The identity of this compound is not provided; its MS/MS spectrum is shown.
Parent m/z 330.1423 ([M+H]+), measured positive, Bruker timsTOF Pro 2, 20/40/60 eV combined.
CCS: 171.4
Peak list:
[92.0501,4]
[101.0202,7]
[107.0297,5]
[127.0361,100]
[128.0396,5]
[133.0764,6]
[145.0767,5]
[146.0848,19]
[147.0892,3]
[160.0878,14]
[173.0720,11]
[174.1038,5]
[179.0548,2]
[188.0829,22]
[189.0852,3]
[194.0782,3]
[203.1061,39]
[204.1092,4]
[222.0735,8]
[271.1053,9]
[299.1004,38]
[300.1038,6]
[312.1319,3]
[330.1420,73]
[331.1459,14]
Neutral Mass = 329.1340
Formula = C18H17F2N3O
Groups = tertiary amine; benzene ring; pyridine; pyrimidine; aryl fluoride
Smiles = Cc1ccc2nc(CN(C)Cc3ccc(F)c(F)c3)cc(=O)n2c1
Name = 2-({[(3,4-difluorophenyl)methyl](methyl)amino}methyl)-7-methyl-4H-pyrido[1,2-a]pyrimidin-4-one
